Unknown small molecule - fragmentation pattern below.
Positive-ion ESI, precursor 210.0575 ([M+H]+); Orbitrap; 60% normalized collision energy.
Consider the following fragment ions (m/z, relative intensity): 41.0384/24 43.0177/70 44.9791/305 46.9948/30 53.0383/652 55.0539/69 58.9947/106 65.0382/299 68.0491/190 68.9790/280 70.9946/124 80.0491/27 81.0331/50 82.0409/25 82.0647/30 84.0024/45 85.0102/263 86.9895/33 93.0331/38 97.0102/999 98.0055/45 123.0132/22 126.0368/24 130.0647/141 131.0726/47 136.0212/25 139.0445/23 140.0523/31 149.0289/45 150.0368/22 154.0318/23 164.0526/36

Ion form [M+H]+; neutral M computed as 210.0575 - 1.0073 = 209.0502.
3 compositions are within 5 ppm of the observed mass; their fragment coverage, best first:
C10H11NO2S -4.0 ppm, 100%
C5H12ClN5S +0.1 ppm, 85%
C7H9F2NO4 +1.2 ppm, 35%
The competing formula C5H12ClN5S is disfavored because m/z 149.0289, explained by C10H11NO2S as C8H7NS+, is not a subformula ion of it.
Fragment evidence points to C10H11NO2S; deviation -4.0 ppm, 6 rings plus double bonds.
Breaking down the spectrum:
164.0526 C9H10NS+, loss of formic acid (or H2O + CO) (CH2O2)
149.0289 C8H7NS+, loss of C2H5O2
140.0523 C7H10NS+, loss of C3H2O2
98.0055 C4H4NS+, loss of C6H8O2
These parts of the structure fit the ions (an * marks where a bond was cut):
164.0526 *c1sc(C2CC2)nc1C1CC1
It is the C10H11NO2S compound drawn as O=C(O)c1sc(C2CC2)nc1C1CC1.
